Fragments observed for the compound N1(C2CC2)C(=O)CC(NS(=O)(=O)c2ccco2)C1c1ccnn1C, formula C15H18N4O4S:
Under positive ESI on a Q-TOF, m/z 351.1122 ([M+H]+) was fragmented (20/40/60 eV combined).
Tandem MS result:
351.112 100 C15H19N4O4S+
220.132 25
137.071 23 C7H9N2O+
83.061 18 C4H7N2+
269.060 13 C11H13N2O4S+
161.071 12 C9H9N2O+
81.045 11 C4H5N2+
294.054 11 C12H12N3O4S+
191.093 11 C9H11N4O+
95.061 11 C5H7N2+
130.980 10 C4H3O3S+
134.070 9 C7H8N3+
164.082 9 C8H10N3O+
121.069 8
163.075 8
119.061 7 C7H7N2+
120.062 7
136.086 7 C7H10N3+
162.068 6
109.040 6
